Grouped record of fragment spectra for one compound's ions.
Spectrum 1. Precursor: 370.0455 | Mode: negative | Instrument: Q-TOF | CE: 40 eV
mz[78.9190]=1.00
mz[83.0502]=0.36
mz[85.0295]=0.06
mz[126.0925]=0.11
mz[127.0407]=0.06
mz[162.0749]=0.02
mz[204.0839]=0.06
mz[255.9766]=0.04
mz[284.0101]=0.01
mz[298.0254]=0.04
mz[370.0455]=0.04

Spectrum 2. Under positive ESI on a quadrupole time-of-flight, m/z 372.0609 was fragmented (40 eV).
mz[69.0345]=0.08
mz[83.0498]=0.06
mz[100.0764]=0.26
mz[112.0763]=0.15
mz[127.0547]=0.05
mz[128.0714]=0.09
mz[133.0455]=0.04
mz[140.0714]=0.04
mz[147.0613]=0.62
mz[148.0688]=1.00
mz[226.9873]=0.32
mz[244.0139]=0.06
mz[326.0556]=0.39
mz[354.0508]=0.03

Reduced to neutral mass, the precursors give 371.0528 from 370.0455 as [M-H]-, 371.0536 from 372.0609 as [M+H]+.
1. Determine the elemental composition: C16H19BrFNO3
2. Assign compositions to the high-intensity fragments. from the [M-H]- precursor, 204.0839 C12H11FNO-, 127.0407 C6H7O3-, 126.0925 C7H12NO-, 83.0502 C5H7O-, 78.9190 Br-
3. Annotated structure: CC(CC(=O)O)CC(=O)N1CCCC1c1cc(F)cc(Br)c1
